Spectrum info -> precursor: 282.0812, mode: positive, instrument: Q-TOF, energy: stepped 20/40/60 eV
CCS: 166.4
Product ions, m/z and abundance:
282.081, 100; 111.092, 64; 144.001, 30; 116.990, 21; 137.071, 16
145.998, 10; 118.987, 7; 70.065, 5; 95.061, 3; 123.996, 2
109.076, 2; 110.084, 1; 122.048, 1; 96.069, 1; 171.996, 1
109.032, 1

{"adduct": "[M+H]+", "formula": "C13H13ClFN3O", "groups": "amide, benzene ring, pyrazole, aryl fluoride, aryl chloride", "smiles": "Cc1nn(C)c(C)c1C(=O)Nc1ccc(Cl)cc1F"}
